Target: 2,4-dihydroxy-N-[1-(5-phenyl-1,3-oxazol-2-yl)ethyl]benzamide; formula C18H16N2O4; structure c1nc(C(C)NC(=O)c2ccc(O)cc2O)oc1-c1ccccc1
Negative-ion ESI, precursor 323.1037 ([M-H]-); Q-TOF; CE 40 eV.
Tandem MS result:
65.999  7
91.019  9
102.035  43
109.029  2
126.035  13
134.025  6
135.009  26
144.046  100
169.077  3
178.051  8
